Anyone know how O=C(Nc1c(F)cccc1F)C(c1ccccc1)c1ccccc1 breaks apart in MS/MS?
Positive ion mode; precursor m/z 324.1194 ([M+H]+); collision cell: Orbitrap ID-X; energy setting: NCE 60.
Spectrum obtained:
Major, > 30 %: 140.0304 218.0775
Moderate, 5–30 %: 152.0618 165.0697 167.0853
Minor, ≤ 5 %: 118.0411 148.0303 166.0776
